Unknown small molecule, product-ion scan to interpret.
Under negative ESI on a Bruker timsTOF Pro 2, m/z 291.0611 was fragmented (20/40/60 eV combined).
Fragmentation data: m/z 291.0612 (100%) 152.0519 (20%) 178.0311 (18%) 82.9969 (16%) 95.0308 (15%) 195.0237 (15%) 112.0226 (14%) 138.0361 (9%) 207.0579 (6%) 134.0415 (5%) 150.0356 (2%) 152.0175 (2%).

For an [M-H]- ion, the uncharged species has mass 291.0611 + 1.0073 = 292.0684 Da.
Formula: C14H13FN2O2S, +0.7 ppm, RDBE 9 (one of 56 candidates at 10 ppm).
Annotated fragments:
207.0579 C10H8FN2O2-, loss of C4H4S
195.0237 C8H7N2O2S-, loss of C6H5F
178.0311 C9H5FNO2-, loss of C5H7NS
152.0519 C8H7FNO-, loss of C6H5NOS
138.0361 C7H5FNO-, loss of C7H7NOS
134.0415 C8H5FN-, loss of C6H7NO2S
112.0226 C5H6NS-, loss of C9H6FNO2
95.0308 C6H4F-, loss of C8H8N2O2S
In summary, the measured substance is O=C(CNC(=O)c1ccc(F)cc1)NCc1cccs1, of composition C14H13FN2O2S.
